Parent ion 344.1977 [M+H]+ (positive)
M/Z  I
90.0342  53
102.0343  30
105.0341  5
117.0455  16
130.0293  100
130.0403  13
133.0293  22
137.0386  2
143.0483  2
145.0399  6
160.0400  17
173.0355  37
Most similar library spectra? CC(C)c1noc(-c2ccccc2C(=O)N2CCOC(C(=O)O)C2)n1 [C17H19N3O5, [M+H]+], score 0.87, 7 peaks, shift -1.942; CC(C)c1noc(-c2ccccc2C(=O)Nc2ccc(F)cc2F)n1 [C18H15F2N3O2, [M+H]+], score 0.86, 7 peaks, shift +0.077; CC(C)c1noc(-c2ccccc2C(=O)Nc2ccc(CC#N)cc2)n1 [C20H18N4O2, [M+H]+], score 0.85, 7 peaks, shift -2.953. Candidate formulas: C19H25N3O3 (+2.4 ppm), C17H22FN7 (-4.8 ppm), C15H31ClFNO4 (-6.2 ppm), C13H30ClN3O5 (+8.8 ppm); 39 CHNOPSFCl formulas within 10 ppm. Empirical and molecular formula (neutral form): C19H25N3O3. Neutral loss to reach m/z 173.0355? C10H21NO. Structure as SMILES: CC1CN(C(=O)c2ccccc2-c2nc(C(C)(C)C)no2)CC(C)O1. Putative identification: 4-[2-(3-tert-butyl-1,2,4-oxadiazol-5-yl)benzoyl]-2,6-dimethylmorpholine. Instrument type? Bruker timsTOF Pro 2. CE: 60 eV. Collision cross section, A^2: 182.8.
